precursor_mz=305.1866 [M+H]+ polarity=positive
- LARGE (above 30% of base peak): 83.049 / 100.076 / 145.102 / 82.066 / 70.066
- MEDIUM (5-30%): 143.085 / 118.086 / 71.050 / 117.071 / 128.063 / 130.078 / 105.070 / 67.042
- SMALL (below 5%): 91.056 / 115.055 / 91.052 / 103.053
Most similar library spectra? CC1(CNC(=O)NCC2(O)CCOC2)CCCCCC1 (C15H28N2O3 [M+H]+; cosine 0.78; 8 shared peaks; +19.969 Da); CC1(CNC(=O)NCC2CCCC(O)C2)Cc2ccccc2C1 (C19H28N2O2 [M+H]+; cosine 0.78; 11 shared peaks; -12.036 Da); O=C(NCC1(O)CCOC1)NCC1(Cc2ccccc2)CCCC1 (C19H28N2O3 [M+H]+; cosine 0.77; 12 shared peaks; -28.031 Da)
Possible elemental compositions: C10H24N8OS (-0.2 ppm), C17H24N2O3 (+2.1 ppm), C12H24F4N2O2 (+6.4 ppm); 15 CHNOPSFCl formulas within 10 ppm
Chemical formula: C17H24N2O3
Structural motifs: alcohol, urea, benzene ring
Can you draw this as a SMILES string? CC1(CNC(=O)NCC2(O)CCOC2)Cc2ccccc2C1
Instrument: Bruker timsTOF Pro 2
CE: 40 eV
CCS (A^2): 171.4
